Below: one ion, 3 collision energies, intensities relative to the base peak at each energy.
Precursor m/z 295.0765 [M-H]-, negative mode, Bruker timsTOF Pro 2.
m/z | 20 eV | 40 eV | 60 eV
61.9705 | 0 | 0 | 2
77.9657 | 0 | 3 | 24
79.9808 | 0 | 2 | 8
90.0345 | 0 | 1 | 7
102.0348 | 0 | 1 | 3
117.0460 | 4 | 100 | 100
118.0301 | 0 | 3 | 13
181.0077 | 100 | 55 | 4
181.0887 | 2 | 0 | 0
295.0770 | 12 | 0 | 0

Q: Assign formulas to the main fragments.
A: 181.0077 C7H5N2O2S-, 77.9657 NO2S-
Q: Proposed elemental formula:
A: C13H16N2O4S
Q: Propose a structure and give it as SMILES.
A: CCC(C)(CNS(=O)(=O)c1cccc(C#N)c1)C(=O)O
